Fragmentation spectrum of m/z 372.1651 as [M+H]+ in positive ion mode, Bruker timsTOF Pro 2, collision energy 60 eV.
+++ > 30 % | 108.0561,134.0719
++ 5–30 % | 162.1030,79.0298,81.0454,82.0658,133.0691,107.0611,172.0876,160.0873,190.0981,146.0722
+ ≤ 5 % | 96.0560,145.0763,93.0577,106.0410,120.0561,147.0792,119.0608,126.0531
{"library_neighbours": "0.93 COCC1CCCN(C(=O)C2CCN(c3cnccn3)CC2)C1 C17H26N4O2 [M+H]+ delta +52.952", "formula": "C16H20F3N5O2", "precursor_ion": "C16H21F3N5O2+", "smiles": "FC(F)(F)CCN1CN(C(=O)C2CCN(c3cnccn3)CC2)CC1=O"}
